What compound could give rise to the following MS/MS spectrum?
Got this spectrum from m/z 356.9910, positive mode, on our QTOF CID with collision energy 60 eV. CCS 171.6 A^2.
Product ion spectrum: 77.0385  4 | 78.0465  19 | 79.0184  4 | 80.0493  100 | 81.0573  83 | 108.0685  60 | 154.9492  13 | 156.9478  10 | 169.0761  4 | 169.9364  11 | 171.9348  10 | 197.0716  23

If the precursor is [M+H]+, then M = 356.9910 - 1.0073 = 355.9837 Da.
Elemental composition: C13H13BrN2O3S, +2.0 ppm, RDBE 8.
MS2 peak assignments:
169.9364 C6H3BrO+, loss of C7H11N2O2S
154.9492 C6H4Br+, loss of C7H10N2O3S
108.0685 C6H8N2+, loss of C7H6BrO3S
80.0493 C5H6N+, loss of C8H8BrNO3S
78.0465 C6H6+, loss of C7H8BrN2O3S
Substructure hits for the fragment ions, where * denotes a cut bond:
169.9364 *Oc1cc(*)ccc1Br
154.9492 *c1ccc(Br)c(*)c1
108.0685 *Nc1cccc(C)n1
80.0493 *c1cccc(*)n1
Name: 4-bromo-3-methoxy-N-(6-methylpyridin-2-yl)benzene-1-sulfonamide; Formula: C13H13BrN2O3S; SMILES: COc1cc(S(=O)(=O)Nc2cccc(C)n2)ccc1Br
Alternative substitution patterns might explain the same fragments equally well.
